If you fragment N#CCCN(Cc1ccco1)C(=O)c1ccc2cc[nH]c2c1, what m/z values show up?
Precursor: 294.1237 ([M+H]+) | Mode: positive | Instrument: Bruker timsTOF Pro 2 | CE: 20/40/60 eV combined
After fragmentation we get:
294.1253  3%
144.0449  28%
116.0499  9%
81.0336  100%
